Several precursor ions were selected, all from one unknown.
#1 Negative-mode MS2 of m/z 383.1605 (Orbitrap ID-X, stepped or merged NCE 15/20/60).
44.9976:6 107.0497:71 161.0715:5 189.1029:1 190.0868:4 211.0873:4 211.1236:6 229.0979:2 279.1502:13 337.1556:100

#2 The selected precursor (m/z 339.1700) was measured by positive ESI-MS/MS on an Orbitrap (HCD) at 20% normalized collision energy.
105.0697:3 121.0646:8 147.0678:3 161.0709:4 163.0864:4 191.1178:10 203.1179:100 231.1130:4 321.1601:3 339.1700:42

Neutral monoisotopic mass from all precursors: 338.1623 from 383.1605 as [M+HCOO]-; 338.1627 from 339.1700 as [M+H]+.
1. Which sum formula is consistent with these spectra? C20H22N2O3
2. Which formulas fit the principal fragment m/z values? from the [M+HCOO]- precursor, 337.1556 C20H21N2O3-; 279.1502 C18H19N2O-; 211.1236 C14H15N2-; 161.0715 C9H9N2O-; 107.0497 C7H7O-
3. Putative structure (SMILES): Cc1ccc(NC(=O)COc2ccccc2C)cc1NC(=O)C1CC1
